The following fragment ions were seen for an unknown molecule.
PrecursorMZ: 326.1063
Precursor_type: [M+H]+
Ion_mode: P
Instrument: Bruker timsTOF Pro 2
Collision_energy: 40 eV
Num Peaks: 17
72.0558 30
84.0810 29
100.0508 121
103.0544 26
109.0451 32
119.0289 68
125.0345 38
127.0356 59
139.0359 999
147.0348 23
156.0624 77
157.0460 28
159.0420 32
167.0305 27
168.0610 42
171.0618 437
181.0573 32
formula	C13H13F2N5O3
smiles	COC(=O)C(C)(NC(=O)Cn1cnnn1)c1cc(F)ccc1F
